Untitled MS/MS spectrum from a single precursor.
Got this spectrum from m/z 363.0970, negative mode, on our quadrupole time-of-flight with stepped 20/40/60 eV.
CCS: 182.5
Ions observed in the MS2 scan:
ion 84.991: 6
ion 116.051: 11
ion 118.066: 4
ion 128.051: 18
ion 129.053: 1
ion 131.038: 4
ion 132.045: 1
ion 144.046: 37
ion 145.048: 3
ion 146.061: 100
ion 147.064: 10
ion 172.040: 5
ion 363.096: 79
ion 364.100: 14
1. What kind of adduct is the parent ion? [M-H]-
2. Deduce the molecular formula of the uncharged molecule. C18H15F3N2O3
3. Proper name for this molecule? 2-oxo-N-{[4-(trifluoromethoxy)phenyl]methyl}-1,2,3,4-tetrahydroquinoline-4-carboxamide
4. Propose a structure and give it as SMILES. O=C1CC(C(=O)NCc2ccc(OC(F)(F)F)cc2)c2ccccc2N1
